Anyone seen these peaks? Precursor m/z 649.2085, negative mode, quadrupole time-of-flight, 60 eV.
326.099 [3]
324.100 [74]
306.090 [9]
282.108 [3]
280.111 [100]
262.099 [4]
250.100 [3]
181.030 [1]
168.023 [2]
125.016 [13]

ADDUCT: [2M-H]-
FORMULA: C16H20ClNO4
PRECURSOR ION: C32H39Cl2N2O8-
RDBE: 7
GROUPS: carboxylic acid, amide, benzene ring, aryl chloride
SMILES: Cc1cc(C(=O)NCC2(CC(=O)O)CCOCC2)ccc1Cl
NAME: 2-(4-{[(4-chloro-3-methylphenyl)formamido]methyl}oxan-4-yl)acetic acid
